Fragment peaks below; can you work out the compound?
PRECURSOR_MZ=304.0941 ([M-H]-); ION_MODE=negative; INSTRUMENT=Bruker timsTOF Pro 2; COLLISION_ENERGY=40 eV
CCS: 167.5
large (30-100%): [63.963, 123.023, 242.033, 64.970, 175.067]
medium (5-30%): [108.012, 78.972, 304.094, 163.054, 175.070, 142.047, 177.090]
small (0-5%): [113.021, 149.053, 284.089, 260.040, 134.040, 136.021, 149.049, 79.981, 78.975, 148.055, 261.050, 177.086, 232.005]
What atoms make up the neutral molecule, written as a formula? C12H17F2N3O2S. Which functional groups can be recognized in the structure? aniline nitrogen; sulfonamide; benzene ring; pyrrolidine; aryl fluoride. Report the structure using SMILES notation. C1CC(NS(=O)(=O)N(C)C)CN1c1ccc(F)cc1F. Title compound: {[1-(2,4-difluorophenyl)pyrrolidin-3-yl]sulfamoyl}dimethylamine.
